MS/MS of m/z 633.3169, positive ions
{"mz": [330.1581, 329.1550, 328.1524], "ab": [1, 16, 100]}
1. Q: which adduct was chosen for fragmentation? [2M+Na]+
2. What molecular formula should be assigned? C17H23NO4
3. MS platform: Bruker timsTOF Pro 2
4. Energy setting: 40 eV
5. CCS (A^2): 247.9
